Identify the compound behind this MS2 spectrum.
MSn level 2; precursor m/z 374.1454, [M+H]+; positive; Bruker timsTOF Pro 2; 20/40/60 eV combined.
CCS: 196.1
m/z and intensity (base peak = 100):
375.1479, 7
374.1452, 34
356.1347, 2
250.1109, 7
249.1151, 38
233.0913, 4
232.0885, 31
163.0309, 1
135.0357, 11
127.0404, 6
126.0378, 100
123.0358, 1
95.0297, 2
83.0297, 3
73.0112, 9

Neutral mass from [M+H]+: 374.1454 - 1.0073 = 373.1381 Da.
Formula: C18H20FN5OS, +2.3 ppm, RDBE 11 (one of 88 candidates at 10 ppm).
Major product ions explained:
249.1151 C12H14FN4O+, loss of C6H7NS
232.0885 C12H11FN3O+, loss of C6H10N2S
Parts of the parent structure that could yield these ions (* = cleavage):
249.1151 *NC(=O)c1nc(CCC)n(-c2ccccc2F)n1
232.0885 *C(=O)c1nc(CCC)n(-c2ccccc2F)n1
The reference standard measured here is 1-(2-fluorophenyl)-N-[2-(5-methyl-1,3-thiazol-2-yl)ethyl]-5-propyl-1H-1,2,4-triazole-3-carboxamide, C18H20FN5OS, CCCc1nc(C(=O)NCCc2ncc(C)s2)nn1-c1ccccc1F.
